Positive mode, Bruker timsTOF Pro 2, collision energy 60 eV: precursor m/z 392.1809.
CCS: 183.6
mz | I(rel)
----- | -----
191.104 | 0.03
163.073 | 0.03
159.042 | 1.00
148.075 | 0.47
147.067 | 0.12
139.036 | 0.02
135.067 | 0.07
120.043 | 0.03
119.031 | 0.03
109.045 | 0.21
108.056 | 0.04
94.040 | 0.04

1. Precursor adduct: [M+H]+
2. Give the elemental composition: C18H20F3N7
3. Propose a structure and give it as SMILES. Cn1nnc2c(N3CCCN(Cc4ccc(C(F)(F)F)cc4)CC3)ncnc21
